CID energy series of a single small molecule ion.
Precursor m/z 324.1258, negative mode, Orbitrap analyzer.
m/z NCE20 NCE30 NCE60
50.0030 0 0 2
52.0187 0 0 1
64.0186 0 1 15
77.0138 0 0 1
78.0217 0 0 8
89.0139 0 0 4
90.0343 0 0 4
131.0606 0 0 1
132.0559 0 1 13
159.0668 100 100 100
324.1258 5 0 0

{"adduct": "[M-H]-", "formula": "C17H16FN5O", "name": "3-cyclopropyl-N-[2-(4-fluorophenyl)ethyl]-[1,2,4]triazolo[4,3-b]pyridazine-6-carboxamide", "smiles": "O=C(NCCc1ccc(F)cc1)c1ccc2nnc(C3CC3)n2n1"}
